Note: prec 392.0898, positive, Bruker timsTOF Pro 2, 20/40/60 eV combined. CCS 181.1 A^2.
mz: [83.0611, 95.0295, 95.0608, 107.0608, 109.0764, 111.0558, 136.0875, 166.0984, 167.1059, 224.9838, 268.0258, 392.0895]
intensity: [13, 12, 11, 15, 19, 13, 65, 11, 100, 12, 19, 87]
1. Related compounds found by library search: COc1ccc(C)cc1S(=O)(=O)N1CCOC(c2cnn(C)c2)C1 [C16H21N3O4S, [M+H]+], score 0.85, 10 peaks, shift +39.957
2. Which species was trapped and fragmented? [M+H]+
3. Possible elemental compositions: C15H16F3N3O4S (+3.0 ppm), C18H19ClN3O3P (-7.0 ppm), C14H15F6NO5 (-7.5 ppm); 166 CHNOPSFCl formulas within 10 ppm
4. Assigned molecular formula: C15H16F3N3O4S
5. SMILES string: Cn1cc(C2CN(S(=O)(=O)c3ccccc3OC(F)(F)F)CCO2)cn1
